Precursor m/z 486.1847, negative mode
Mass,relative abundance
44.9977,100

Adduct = [M+HCOO]-
Formula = C24H25F2N3O3
Smiles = c1(-c2ccc(F)c(C)c2)noc(CCC(=O)N2CCCC2CC(O)c2ccc(F)cc2)n1
Instrument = Orbitrap ID-X
Collision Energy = NCE 15
